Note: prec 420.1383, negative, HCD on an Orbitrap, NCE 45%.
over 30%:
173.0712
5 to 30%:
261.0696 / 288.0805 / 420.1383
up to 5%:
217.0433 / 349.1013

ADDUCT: [M-H]-
FORMULA: C23H23N3O3S
SMILES: CCN1C(=O)COc2ccc(-c3nc(NC(=O)CCc4ccccc4)sc3C)cc21
